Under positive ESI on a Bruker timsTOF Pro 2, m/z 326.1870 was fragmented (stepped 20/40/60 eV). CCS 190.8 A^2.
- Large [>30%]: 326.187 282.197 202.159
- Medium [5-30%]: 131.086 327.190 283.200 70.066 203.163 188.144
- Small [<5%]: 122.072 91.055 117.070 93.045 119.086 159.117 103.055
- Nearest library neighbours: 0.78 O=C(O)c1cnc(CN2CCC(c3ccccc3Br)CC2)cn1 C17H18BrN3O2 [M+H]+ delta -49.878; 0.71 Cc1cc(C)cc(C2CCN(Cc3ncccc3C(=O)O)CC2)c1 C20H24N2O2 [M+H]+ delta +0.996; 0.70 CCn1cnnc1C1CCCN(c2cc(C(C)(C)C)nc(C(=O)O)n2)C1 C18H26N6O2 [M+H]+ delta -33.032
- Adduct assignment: [M+H]+
- Candidate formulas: C19H23N3O2 (+2.1 ppm), C18H28ClNO2 (-3.5 ppm), C13H25F2N3O4 (-4.9 ppm); 27 CHNOPSFCl formulas within 10 ppm
- Molecular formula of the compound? C19H23N3O2
- What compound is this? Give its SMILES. CCc1ccc(C2CCN(Cc3cnc(C(=O)O)cn3)CC2)cc1
- Compound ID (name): 5-{[4-(4-ethylphenyl)piperidin-1-yl]methyl}pyrazine-2-carboxylic acid
